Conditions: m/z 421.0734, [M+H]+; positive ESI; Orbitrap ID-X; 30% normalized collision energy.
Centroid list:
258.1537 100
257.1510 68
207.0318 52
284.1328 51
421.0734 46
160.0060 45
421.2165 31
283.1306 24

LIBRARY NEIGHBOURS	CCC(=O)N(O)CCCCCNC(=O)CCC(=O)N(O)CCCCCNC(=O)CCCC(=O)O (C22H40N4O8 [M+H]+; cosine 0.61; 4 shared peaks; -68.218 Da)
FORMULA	C18H17ClN4O4S
